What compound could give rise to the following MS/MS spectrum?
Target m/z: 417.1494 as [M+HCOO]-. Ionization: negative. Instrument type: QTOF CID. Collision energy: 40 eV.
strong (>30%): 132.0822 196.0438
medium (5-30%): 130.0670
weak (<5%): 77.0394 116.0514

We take [M+HCOO]-, so the intact neutral weighs 417.1494 - 44.9982 = 372.1512 Da.
Of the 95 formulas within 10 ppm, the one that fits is C20H24N2O3S (+1.2 ppm, RDBE 10).
Product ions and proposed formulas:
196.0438 C9H10NO2S-, loss of C12H15NO3
132.0822 C9H10N-, loss of C12H15NO5S
130.0670 C9H8N-, loss of C12H17NO5S
Structure: Cc1ccccc1CC(C)NC(=O)N1CCS(=O)(=O)c2ccccc2C1 (C20H24N2O3S).
